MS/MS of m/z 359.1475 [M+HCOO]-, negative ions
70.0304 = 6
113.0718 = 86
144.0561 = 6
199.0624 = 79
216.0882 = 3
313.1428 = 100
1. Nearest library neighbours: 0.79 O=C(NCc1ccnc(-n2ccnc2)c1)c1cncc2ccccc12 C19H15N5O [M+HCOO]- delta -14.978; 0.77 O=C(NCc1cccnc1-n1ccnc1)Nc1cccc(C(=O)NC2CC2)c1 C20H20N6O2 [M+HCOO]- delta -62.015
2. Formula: C15H18N6O2
3. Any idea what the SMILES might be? NC(=O)C1CCN(C(=O)NCc2ccnc(-n3cccn3)c2)C1
4. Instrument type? Bruker timsTOF Pro 2
5. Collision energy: 20/40/60 eV combined
6. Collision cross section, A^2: 188.8
